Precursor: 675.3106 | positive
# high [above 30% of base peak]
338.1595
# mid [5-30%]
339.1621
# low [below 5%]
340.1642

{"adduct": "[2M+H]+", "formula": "C16H18F3N5", "instrument": "Bruker timsTOF Pro 2", "collision_energy": "40 eV", "ccs": "236.1"}
